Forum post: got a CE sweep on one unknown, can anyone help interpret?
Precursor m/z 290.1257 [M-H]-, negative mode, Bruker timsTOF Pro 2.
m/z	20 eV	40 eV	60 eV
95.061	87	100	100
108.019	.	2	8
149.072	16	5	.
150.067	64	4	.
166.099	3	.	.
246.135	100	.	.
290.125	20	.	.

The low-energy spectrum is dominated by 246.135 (C12H16N5O-), the high-energy spectrum by 95.061 (C5H7N2-).
Q: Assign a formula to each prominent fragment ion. 246.135 C12H16N5O-, 150.067 C7H8N3O-, 149.072 C8H9N2O-, 95.061 C5H7N2-
So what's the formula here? C13H17N5O3
Write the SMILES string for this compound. Cc1cc(C)n(CCC(=O)Nc2cnn(CC(=O)O)c2)n1
Can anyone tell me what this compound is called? 2-{4-[3-(3,5-dimethyl-1H-pyrazol-1-yl)propanamido]-1H-pyrazol-1-yl}acetic acid
